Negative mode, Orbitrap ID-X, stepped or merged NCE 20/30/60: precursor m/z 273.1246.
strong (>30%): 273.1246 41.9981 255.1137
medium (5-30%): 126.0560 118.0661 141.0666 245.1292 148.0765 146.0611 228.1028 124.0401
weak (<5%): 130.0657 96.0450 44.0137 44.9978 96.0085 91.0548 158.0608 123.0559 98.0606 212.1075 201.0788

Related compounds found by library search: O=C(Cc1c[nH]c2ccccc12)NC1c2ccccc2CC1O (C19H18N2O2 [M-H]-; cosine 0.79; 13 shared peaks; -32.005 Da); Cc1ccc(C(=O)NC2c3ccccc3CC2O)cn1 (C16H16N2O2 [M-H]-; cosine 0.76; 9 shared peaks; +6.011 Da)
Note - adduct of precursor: [M-H]-
Based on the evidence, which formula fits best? C15H18N2O3
Precursor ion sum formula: C15H17N2O3-
Which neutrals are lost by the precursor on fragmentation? H2O (water) to 255.1137
Moieties: amide, lactam, alcohol, benzene ring
Suggested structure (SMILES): O=C1CC(C(=O)NC2c3ccccc3CC2O)CCN1
